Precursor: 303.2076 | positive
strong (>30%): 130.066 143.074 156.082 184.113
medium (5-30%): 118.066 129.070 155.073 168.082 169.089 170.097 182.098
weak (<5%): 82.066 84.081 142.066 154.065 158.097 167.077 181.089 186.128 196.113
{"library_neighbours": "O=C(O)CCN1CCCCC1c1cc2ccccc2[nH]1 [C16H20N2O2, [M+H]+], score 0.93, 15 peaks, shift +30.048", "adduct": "[M+H]+", "neutral_mass": "302.1994", "formula": "C18H26N2O2", "fragments": "184.113 C13H14N+; 156.082 C11H10N+; 130.066 C9H8N+", "groups": "alcohol, tertiary amine, benzene ring, indole, piperidine", "smiles": "CCOCC(O)CN1CCCCC1c1cc2ccccc2[nH]1", "instrument": "Bruker timsTOF Pro 2", "collision_energy": "40 eV", "ccs": "170.2"}
